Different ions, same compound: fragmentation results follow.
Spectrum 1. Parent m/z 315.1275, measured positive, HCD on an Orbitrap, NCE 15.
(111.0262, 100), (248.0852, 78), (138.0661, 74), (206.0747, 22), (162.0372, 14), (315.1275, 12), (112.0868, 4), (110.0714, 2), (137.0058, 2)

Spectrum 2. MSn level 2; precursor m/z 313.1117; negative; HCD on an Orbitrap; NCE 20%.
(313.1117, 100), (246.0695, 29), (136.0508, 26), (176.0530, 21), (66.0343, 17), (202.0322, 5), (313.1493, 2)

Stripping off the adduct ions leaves 314.1202 from 315.1275 as [M+H]+; 314.1190 from 313.1117 as [M-H]-.
formula: C16H18N4OS
fragments: from the [M+H]+ precursor, 248.0852 C12H14N3OS+; 206.0747 C10H12N3S+; 162.0372 C9H8NS+; 138.0661 C6H8N3O+; 111.0262 C6H7S+
smiles: c1cccn1C(CC(=O)Nc1c(C)n[nH]c1C)c1ccsc1
name: EiM08-39301
